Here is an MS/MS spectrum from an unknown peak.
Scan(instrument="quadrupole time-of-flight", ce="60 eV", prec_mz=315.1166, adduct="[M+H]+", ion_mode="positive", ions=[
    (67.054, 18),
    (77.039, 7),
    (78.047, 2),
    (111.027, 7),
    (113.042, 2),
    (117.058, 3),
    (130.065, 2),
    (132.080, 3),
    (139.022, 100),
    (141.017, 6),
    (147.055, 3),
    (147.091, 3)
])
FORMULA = C17H18N2O2S
SMILES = c12cc(NC(=O)c3cc(C)c(C)s3)ccc1NC(=O)CCC2
NAME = 4,5-dimethyl-N-(2-oxo-2,3,4,5-tetrahydro-1H-1-benzazepin-7-yl)thiophene-2-carboxamide
